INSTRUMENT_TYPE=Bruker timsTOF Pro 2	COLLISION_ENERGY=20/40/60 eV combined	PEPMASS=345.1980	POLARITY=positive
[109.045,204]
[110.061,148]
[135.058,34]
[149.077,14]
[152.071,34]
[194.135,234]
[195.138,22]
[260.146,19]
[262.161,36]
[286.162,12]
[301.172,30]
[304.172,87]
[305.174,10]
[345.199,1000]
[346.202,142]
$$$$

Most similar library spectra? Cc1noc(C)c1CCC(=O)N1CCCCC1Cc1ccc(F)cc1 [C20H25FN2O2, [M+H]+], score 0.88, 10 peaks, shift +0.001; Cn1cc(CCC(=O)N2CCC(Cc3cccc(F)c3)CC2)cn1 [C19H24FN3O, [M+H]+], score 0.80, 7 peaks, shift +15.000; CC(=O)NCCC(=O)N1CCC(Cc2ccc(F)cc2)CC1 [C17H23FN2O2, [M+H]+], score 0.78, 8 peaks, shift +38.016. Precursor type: [M+H]+. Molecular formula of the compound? C20H25FN2O2. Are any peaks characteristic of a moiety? 109.045 = fluorobenzyl. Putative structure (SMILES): c1(CCC(=O)N2CCC(Cc3ccc(F)cc3)CC2)c(C)noc1C.
